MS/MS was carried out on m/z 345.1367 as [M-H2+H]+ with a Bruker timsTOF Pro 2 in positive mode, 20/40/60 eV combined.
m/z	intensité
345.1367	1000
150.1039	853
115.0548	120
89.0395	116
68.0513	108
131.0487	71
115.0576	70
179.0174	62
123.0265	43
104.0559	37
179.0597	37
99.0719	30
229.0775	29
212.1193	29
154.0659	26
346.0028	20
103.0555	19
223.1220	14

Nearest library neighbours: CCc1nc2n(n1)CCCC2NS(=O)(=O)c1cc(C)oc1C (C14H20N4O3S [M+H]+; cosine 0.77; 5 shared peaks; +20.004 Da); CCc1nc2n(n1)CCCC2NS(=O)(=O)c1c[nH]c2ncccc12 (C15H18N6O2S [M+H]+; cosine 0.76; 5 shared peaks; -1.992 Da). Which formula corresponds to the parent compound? C17H22N4O2S. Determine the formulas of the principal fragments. 179.0174 C9H7O2S+, 150.1039 C8H12N3+, 123.0265 C7H7S+, 115.0548 C9H7+, 89.0395 C7H5+, 68.0513 C4H6N+. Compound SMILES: CCc1nc2n(n1)CCCC2NS(=O)(=O)C1Cc2ccccc2C1.
